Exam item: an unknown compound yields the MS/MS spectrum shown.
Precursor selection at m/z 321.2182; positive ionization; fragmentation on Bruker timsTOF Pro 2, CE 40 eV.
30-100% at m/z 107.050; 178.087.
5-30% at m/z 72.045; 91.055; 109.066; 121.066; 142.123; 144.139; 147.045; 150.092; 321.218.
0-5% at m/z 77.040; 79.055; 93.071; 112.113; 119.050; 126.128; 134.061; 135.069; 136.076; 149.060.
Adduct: [M+H]+
Formula: C18H28N2O3
Name: 2-(2-{[3-(hydroxymethyl)-3-propylpyrrolidin-1-yl]methyl}phenoxy)-N-methylacetamide
Smiles: CCCC1(CO)CCN(Cc2ccccc2OCC(=O)NC)C1
